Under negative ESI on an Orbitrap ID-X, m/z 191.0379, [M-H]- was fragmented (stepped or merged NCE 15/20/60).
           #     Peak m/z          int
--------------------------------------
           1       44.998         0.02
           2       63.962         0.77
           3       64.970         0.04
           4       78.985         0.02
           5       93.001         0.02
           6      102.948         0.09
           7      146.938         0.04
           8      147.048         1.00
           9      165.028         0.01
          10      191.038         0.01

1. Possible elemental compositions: C10H9ClN2 (-1.3 ppm), C7H12O4S (-2.4 ppm), C8H13FS2 (+4.7 ppm); 5 CHNOPSFCl formulas within 5 ppm
2. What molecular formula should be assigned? C7H12O4S
3. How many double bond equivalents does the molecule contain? 2
4. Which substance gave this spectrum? 1,1-Dioxothiepane-2-carboxylic acid
5. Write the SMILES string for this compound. O=C(O)C1CCCCCS1(=O)=O
